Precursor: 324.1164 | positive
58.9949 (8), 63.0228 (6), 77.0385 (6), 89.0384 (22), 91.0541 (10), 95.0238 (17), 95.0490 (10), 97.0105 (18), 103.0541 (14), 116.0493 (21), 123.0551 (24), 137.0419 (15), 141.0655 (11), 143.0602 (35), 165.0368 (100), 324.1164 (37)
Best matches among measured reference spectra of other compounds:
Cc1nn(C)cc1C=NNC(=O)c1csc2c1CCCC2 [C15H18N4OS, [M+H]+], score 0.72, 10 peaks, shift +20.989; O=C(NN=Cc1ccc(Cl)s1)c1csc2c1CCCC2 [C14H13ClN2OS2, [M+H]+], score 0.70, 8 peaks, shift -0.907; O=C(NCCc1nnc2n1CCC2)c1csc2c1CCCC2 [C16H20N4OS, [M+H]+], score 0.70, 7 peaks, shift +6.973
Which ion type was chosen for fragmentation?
[M+H]+
Formulas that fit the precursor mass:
C18H17N3OS (-0.3 ppm), C17H19ClFNO2 (+0.9 ppm), C16H19FNO3P (+1.4 ppm), C13H12F3N7 (-4.7 ppm), C7H20ClF2N7OS (-4.8 ppm); 26 CHNOPSFCl formulas within 5 ppm
Deduce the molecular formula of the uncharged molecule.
C18H17N3OS
Which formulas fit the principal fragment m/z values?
165.0368 C9H9OS+; 143.0602 C9H7N2+; 137.0419 C8H9S+; 116.0493 C8H6N+; 97.0105 C5H5S+
Which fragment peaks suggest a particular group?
77.0385 = phenyl
Equivalents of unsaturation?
12
Which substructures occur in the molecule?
amide, benzene ring, indole, thiophene
Any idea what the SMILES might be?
O=C(NN=Cc1c[nH]c2ccccc12)c1csc2c1CCCC2
What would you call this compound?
N'-(1H-indol-3-ylmethylene)-4,5,6,7-tetrahydro-1-benzothiophene-3-carbohydrazide
Which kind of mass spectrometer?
Orbitrap ID-X, MSn scans merged into one pseudo-MS2
Which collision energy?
stepped or merged NCE 20/30/40/60
